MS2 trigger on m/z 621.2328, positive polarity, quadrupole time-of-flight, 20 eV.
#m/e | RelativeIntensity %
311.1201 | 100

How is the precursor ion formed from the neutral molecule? [2M+H]+. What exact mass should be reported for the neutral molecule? 310.1129. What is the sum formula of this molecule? C15H16F2N2O3. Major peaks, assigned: 311.1201 C15H17F2N2O3+.
